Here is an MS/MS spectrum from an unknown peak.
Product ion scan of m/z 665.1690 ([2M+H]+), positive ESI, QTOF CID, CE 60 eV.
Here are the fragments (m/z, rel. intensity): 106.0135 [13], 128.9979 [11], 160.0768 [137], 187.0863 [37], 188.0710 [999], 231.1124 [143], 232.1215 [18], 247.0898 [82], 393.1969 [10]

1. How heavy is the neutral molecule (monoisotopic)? 332.0806
2. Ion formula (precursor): C28H31F6N4O4S2+
3. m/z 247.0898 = C13H15N2OS+
4. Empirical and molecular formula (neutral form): C14H15F3N2O2S
5. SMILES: c1ccc(N2CCCC2=O)cc1C(=O)NCCSC(F)(F)F
